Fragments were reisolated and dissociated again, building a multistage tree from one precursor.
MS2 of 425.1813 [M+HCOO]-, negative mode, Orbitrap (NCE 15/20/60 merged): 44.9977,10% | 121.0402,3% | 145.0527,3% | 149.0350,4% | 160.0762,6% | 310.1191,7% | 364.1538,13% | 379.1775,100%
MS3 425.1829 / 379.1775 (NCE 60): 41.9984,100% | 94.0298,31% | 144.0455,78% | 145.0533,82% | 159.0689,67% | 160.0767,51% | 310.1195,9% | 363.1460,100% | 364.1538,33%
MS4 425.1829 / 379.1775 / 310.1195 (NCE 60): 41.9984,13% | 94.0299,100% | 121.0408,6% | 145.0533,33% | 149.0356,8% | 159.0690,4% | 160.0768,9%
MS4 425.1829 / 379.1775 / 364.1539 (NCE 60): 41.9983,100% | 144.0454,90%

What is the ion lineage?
C22H25N4O5-, minus CH2O2 gives C21H23N4O3-, minus C4H7N gives C17H16N3O3-
C22H25N4O5-, minus CH2O2 gives C21H23N4O3-, minus CH3 gives C20H20N4O3-
Formula: C21H24N4O3
Assigned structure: CC1(C)C(=O)Nc2cc(C(=O)NCc3cccc(N4CCOCC4)n3)ccc21
